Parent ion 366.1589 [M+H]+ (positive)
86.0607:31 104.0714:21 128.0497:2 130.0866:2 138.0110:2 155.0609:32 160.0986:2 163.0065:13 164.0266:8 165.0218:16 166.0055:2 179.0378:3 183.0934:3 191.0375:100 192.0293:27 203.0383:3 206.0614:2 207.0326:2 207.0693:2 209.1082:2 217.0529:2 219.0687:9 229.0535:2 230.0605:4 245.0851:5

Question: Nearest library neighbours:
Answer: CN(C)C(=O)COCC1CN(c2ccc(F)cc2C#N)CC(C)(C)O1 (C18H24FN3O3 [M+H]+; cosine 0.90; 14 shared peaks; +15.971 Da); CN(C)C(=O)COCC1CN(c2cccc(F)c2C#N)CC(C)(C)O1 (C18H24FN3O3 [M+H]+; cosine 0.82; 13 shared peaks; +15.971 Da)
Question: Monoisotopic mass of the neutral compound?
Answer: 365.1506
Question: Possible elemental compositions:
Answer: C13H27ClF3N3OS (+0.2 ppm), C18H24ClN3O3 (+2.8 ppm), C13H24FN5O4S (-4.6 ppm), C12H22F2N7O2P (-6.7 ppm); 71 CHNOPSFCl formulas within 10 ppm
Question: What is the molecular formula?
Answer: C18H24ClN3O3
Question: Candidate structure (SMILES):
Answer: C(OCC(=O)N(C)C)C1CN(c2c(Cl)cccc2C#N)CC(C)(C)O1
Question: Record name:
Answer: 2-{[4-(2-chloro-6-cyanophenyl)-6,6-dimethylmorpholin-2-yl]methoxy}-N,N-dimethylacetamide
Question: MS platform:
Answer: Bruker timsTOF Pro 2
Question: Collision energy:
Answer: 40 eV
Question: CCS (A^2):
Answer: 182.6
